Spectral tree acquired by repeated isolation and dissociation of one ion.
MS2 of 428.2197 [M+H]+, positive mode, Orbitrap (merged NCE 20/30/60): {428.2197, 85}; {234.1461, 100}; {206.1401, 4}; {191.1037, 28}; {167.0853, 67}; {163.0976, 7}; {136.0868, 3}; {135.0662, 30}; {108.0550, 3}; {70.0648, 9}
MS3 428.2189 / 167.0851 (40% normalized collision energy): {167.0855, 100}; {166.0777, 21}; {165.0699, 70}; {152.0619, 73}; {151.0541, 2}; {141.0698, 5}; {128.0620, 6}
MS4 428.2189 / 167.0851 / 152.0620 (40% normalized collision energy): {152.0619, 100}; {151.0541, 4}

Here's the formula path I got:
C24H26N7O+, minus C11H15N7O gives C13H11+, minus CH3 gives C12H8+
Formula: C24H25N7O
Smiles: CCn1nnc2c(N3CCN(C(=O)Cc4ccc(-c5ccccc5)cc4)CC3)ncnc21
